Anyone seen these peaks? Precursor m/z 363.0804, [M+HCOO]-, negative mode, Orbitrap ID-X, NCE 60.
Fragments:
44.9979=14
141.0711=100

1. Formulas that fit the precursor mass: C11H18N4O3S2 (+0.5 ppm), C19H14N2OS (-1.5 ppm), C13H19ClF4S (-3.2 ppm); 35 CHNOPSFCl formulas within 5 ppm
2. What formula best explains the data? C19H14N2OS
3. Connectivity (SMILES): O=C(Cc1cccc2ccccc12)Nc1ccc2scnc2c1
